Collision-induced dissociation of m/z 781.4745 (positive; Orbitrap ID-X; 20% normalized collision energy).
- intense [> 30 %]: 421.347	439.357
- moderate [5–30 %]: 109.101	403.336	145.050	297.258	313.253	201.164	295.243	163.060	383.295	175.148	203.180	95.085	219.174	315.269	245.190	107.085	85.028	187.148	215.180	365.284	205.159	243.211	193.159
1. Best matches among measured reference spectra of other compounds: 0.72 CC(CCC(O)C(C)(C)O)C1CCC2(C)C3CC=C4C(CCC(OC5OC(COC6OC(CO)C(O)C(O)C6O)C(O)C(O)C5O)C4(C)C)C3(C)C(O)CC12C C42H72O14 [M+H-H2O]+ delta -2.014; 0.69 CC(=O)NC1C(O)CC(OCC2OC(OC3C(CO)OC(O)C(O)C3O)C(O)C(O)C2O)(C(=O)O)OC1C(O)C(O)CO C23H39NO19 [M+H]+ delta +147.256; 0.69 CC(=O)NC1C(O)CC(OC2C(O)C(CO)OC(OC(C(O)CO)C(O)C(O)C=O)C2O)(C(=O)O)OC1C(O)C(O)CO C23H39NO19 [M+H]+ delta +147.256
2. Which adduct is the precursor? [M+H-H2O]+
3. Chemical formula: C42H70O14
4. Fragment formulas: 439.357 C30H47O2+; 421.347 C30H45O+; 403.336 C30H43+; 313.253 C22H33O+; 297.258 C22H33+; 201.164 C15H21+; 145.050 C6H9O4+; 109.101 C8H13+
5. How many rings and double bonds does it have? 8
6. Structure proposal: CC(=CCCC(CO)C1CCC2(C)C3CCC4C(C)(C)C(OC5OC(CO)C(O)C(O)C5O)CC(O)C45CC35CCC12C)COC1OC(CO)C(O)C(O)C1O
7. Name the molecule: (24Z)-26-(Hexopyranosyloxy)-1,21-dihydroxy-9,19-cyclolanost-24-en-3-yl hexopyranoside
